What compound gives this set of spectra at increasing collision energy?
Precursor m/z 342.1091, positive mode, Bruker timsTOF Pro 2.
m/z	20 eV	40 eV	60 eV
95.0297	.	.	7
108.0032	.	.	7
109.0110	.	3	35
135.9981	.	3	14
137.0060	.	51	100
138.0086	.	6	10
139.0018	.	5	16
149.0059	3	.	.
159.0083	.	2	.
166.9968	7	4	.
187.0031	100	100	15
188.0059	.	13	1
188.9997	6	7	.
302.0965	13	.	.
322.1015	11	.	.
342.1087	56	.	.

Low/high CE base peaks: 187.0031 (C8H5F2OS+) / 137.0060 (C7H5OS+).
{"adduct": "[M+H]+", "formula": "C15H17F2N3O2S", "smiles": "CN1C(=O)NC2CN(C(=O)c3ccc(SC(F)F)cc3)CCC21"}
